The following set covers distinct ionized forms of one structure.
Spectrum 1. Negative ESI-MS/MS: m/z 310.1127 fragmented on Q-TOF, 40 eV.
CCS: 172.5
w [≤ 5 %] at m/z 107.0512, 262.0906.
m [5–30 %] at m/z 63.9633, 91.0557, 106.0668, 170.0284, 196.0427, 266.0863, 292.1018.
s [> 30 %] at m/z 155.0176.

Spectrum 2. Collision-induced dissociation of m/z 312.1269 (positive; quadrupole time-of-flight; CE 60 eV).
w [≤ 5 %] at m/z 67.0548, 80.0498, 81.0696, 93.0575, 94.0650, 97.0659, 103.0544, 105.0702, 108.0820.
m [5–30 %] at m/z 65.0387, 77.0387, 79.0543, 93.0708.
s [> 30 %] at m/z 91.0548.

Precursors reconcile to 311.1200 from 310.1127 as [M-H]-, 311.1196 from 312.1269 as [M+H]+.
1. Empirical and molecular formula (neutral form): C15H21NO4S
2. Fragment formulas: from the [M-H]- precursor, 292.1018 C15H18NO3S-; 170.0284 C7H8NO2S-; 155.0176 C7H7O2S-; 106.0668 C7H8N-; 91.0557 C7H7-
3. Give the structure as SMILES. Cc1cccc(S(=O)(=O)NC2CC(O)C23CCOCC3)c1
4. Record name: N-[(1R,3R)-3-hydroxy-7-oxaspiro[3.5]nonan-1-yl]-3-methylbenzene-1-sulfonamide
